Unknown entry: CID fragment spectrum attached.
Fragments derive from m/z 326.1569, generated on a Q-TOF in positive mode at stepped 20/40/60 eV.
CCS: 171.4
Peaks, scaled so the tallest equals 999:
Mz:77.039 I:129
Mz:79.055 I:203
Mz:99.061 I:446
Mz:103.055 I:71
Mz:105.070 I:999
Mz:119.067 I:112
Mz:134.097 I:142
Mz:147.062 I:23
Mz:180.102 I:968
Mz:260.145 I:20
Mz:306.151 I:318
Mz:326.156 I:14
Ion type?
[M+H]+
What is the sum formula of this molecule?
C17H21F2NO3
Elucidated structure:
O=C(O)CN(CCc1ccccc1)C(=O)C1CCC(F)(F)CC1
